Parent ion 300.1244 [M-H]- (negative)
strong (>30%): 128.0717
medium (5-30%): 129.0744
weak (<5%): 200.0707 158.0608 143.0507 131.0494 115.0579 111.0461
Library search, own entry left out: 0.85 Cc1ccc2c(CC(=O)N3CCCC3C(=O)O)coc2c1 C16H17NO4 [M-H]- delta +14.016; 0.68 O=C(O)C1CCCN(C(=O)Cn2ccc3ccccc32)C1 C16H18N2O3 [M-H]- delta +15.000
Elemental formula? C17H19NO4
Major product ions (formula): 158.0608 C10H8NO-; 128.0717 C6H10NO2-; 111.0461 C6H7O2-
Structure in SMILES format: O=C(Cc1coc2ccc(C)cc12)NC(CC1CC1)C(=O)O
Instrument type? Bruker timsTOF Pro 2
Collision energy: 60 eV
CCS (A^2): 177.1
